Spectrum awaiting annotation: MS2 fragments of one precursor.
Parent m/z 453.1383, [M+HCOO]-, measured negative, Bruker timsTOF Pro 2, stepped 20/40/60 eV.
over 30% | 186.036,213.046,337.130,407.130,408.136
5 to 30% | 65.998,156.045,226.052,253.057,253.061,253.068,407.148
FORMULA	C19H19F3N4O3
NAME	N-(2-carbamoylcyclopentyl)-6-methyl-4-oxo-1-[2-(trifluoromethyl)phenyl]-1,4-dihydropyridazine-3-carboxamide
SMILES	c1ccc(-n2nc(C(=O)NC3CCCC3C(N)=O)c(=O)cc2C)c(C(F)(F)F)c1
